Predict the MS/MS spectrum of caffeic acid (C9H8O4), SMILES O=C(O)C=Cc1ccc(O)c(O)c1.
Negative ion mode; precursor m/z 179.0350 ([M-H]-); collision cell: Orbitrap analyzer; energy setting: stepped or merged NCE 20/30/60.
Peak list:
- 89.0391 <4>
- 134.0367 <16>
- 135.0445 <100>
- 179.0345 <27>
